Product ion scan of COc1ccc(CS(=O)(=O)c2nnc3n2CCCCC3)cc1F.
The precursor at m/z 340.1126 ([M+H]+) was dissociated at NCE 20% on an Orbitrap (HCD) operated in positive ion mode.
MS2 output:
Abundant [above 30% of base peak]: [139.055 [C8H8FO+] 276.150]
Less abundant [5-30%]: [244.124 245.132]
Low abundance [below 5%]: [340.112 [C15H19FN3O3S+]]
